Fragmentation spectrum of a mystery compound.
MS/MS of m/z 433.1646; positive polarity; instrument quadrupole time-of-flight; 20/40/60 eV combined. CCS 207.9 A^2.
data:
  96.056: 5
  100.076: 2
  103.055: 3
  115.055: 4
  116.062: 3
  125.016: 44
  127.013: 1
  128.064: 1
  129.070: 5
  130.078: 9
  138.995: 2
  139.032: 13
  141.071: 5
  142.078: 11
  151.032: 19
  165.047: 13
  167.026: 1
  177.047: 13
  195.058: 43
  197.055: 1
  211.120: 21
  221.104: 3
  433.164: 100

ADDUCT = [M+H]+
NEUTRAL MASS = 432.1564
PRECURSOR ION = C21H26ClN4O4+
FRAGMENTS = 195.058 C11H12ClO+; 177.047 C11H10Cl+; 165.047 C10H10Cl+; 151.032 C9H8Cl+; 142.078 C11H10+; 139.032 C8H8Cl+; 130.078 C10H10+; 125.016 C7H6Cl+
FORMULA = C21H25ClN4O4
RDBE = 11
SMILES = O=C(Cn1ccc(NC(=O)C2(c3ccccc3Cl)CCOCC2)n1)N1CCOCC1
